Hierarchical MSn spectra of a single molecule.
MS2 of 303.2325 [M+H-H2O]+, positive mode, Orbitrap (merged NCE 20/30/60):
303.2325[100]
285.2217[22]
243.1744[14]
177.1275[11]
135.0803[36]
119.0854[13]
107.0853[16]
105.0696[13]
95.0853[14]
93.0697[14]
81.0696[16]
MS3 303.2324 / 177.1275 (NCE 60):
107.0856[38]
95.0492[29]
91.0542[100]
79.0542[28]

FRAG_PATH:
C20H31O2+, minus C8H14O gives C12H17O+
FORMULA	C20H32O3
CLASS	Lipids and lipid-like molecules > Prenol lipids > Diterpenoids
SMILES	CC1=CC(=O)CC2C1(C)CCC(C)C2(C)CCC(C)CC(=O)O
NAME	DITERPENE DERIV 329
